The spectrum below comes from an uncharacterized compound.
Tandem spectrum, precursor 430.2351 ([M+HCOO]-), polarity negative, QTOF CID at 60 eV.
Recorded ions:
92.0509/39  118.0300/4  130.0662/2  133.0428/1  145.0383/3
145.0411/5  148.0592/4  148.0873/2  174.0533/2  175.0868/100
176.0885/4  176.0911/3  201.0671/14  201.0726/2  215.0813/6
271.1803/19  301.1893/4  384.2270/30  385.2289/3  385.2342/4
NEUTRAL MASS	385.2365
PRECURSOR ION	C23H32N3O5-
FRAGMENTS	384.2270 C22H30N3O3-; 271.1803 C17H23N2O-; 201.0671 C11H9N2O2-; 175.0868 C10H11N2O-; 92.0509 C6H6N-
NEUTRAL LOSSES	CH2O2 (formic acid from the adduct) to 384.2270
FORMULA	C22H31N3O3
RDBE	9
GROUPS	amide; tertiary amine; benzene ring; piperidine
SMILES	O=C(CN1CCCC(CC2CCOC2)C1)Nc1cccc(C(=O)NC2CC2)c1
